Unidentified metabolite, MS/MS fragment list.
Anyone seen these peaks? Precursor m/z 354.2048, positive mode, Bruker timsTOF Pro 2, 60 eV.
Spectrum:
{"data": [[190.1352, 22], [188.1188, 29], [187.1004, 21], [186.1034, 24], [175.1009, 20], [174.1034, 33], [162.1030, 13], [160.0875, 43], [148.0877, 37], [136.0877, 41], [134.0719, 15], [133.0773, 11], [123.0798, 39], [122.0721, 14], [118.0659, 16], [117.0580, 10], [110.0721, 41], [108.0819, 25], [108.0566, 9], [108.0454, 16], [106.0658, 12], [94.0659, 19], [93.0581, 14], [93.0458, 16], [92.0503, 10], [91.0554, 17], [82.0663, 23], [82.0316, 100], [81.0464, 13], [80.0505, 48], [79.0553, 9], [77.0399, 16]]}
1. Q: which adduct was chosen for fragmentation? [M+H]+
2. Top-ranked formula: C18H23N7O
3. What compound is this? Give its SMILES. O=C(c1cn(C2CC2)nn1)N1CC(c2nc(C3CC3)n[nH]2)C(C2CC2)C1
